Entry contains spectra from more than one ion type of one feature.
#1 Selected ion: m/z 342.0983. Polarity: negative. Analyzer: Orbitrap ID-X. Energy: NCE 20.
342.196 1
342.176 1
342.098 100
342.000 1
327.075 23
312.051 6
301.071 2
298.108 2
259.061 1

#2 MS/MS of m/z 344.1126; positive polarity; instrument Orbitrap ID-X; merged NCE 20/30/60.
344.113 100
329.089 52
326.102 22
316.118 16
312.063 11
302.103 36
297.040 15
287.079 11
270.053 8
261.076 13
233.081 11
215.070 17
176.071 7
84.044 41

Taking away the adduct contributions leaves 343.1056 from 342.0983 as [M-H]-, 343.1053 from 344.1126 as [M+H]+.
FORMULA	C18H17NO6
FRAGMENTS	from the [M-H]- precursor, 327.075 C17H13NO6-, 312.051 C16H10NO6-
CLASS	Benzene and substituted derivatives
NP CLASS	Polyketides; Aromatic polyketides; Usnic acid and derivatives
NAME	Usenamine A
SMILES	CC(=O)c1c(O)c(C)c(O)c2c1OC1=CC(=O)C(=C(C)N)C(=O)C12C
REPORTED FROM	Dolichousnea longissima
